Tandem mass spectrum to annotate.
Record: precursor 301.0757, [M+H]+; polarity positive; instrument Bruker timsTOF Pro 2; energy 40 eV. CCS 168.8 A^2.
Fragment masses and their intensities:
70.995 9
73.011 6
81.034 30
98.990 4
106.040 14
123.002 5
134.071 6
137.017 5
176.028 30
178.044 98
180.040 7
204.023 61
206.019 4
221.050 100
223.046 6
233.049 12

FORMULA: C14H12N4O2S
GROUPS: amide; furan; thiazole; pyrimidine
SMILES: Cc1nc(-c2ncccn2)sc1C(=O)NCc1ccco1
